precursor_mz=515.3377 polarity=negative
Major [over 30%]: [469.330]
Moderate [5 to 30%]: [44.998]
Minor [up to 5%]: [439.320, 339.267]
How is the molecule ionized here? [M+HCOO]-
Neutral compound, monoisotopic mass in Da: 470.3396
Give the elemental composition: C30H46O4
Which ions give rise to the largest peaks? 469.330 C30H45O4-; 44.998 CHO2-
Identify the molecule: Lup-20(29)-en-28-oic acid, 6-hydroxy-3-oxo-, (5xi,9xi,18xi)-
Annotated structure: C12(C)CCC3(C(=O)O)CCC(C(=C)C)C3C1CCC1C3(C)CCC(=O)C(C)(C)C3C(O)CC12C
Instrument: Orbitrap ID-X, MSn scans merged into one pseudo-MS2
Which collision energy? stepped or merged NCE 15/20/40/60
